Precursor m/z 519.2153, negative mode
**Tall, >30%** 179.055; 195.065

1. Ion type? [M-H]-
2. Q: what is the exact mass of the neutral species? 520.2228
3. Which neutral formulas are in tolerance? C17H35F3N8O3S2 (0.0 ppm), C28H37ClO7 (-0.4 ppm), C25H42FO4PS2 (-3.9 ppm), C21H33N10O2PS (-3.9 ppm), C15H34F6N8OS2 (+4.7 ppm); 175 CHNOPSFCl formulas within 5 ppm
4. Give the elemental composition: C28H37ClO7
5. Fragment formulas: 195.065 C10H11O4-
6. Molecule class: Steroids and steroid derivatives / Pregnane steroids
7. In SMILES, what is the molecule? CCC(=O)OCC(=O)C1(OC(=O)CC)C(C)CC2C3CCC4=CC(=O)C=CC4(C)C3(Cl)C(O)CC21C
8. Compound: Beclomethasone dipropionate
9. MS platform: Orbitrap ID-X
10. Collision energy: NCE 20
